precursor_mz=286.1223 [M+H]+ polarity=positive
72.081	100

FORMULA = C12H19N3O3S
PRECURSOR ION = C12H20N3O3S+
FRAGMENTS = 72.081 C4H10N+
DIAGNOSTIC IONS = 72.081 = valine immonium
SMILES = Cc1cc(NC(=O)C(N)C(C)C)cc(S(N)(=O)=O)c1
INSTRUMENT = Bruker timsTOF Pro 2
COLLISION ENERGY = 40 eV
CCS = 180.2
